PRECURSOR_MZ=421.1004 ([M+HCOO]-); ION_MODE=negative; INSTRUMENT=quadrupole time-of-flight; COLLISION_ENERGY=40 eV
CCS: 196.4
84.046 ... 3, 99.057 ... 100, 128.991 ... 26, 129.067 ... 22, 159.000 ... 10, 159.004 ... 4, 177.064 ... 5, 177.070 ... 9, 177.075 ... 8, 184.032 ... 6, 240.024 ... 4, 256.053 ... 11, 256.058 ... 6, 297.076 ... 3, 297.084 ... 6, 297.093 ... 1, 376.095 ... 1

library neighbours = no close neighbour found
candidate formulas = C16H22ClFN2O3S (-0.5 ppm), C13H16F3N6O2P (-0.7 ppm), C19H21ClN2O2S (+2.6 ppm); 143 CHNOPSFCl formulas within 10 ppm
formula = C16H22ClFN2O3S
precursor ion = C17H23ClFN2O5S-
fragments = 297.084 C14H18ClN2OS-; 240.024 C11H8ClFNO2-; 184.032 C9H8ClFN-; 177.070 C6H13N2O2S-; 159.000 C10H4Cl-; 129.067 C5H9N2O2-; 128.991 C6H3ClF-; 99.057 C4H7N2O-
smiles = CSCC(CCO)NC(=O)NC1CCOC1c1ccc(Cl)c(F)c1
